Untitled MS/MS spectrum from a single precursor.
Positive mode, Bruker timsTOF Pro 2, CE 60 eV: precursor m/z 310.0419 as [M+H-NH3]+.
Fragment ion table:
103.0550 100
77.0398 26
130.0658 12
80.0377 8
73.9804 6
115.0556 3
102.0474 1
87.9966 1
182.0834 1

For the [M+H-NH3]+ case the neutral comes to 310.0419 + 16.0193 = 326.0612 Da.
Of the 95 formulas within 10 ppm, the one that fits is C13H15ClN4O2S (+2.3 ppm, RDBE 8).
Proposed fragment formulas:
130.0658 C9H8N+, loss of C4H5ClN2O2S
103.0550 C8H7+, loss of C5H6ClN3O2S
80.0377 C4H4N2+, loss of C9H9ClNO2S
77.0398 C6H5+, loss of C7H8ClN3O2S; phenyl
Matched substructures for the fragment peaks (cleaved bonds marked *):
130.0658 *C1Cc2ccccc2C1N
80.0377 *c1cnn(C)c1*
77.0398 *c1ccccc1*
The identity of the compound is C1(N)c2ccccc2CC1NS(=O)(=O)c1c(Cl)cnn1C, formula C13H15ClN4O2S.
